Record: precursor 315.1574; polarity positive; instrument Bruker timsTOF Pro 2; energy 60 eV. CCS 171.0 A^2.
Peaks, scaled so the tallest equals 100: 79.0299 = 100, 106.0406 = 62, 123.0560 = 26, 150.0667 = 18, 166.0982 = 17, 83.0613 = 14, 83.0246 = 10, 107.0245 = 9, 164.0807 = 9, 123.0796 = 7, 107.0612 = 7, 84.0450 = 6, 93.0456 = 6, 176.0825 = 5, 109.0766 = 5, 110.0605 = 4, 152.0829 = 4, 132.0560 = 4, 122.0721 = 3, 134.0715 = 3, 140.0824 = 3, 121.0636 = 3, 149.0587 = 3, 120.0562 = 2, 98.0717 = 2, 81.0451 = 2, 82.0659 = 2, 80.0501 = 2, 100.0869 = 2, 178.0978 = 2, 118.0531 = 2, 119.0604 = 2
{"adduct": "[M+H]+", "formula": "C15H18N6O2", "smiles": "COc1cc(C)nc(N2CCN(C(=O)c3cnccn3)CC2)n1"}
